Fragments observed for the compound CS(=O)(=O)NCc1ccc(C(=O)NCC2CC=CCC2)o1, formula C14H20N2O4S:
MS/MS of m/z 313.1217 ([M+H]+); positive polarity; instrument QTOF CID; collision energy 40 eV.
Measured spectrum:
67.055 (6) <C5H7+>, 81.034 (7) <C5H5O+>, 93.071 (8) <C7H9+>, 95.014 (12) <C5H3O2+>, 95.050 (5) <C6H7O+>, 95.086 (20) <C7H11+>, 122.025 (100) <C6H4NO2+>, 124.040 (6) <C6H6NO2+>, 138.056 (9) <C7H8NO2+>, 158.061 (5) <C10H8NO+>, 200.108 (6) <C13H14NO+>, 202.017 (48) <C7H8NO4S+>
Ion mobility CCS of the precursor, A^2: 171.2
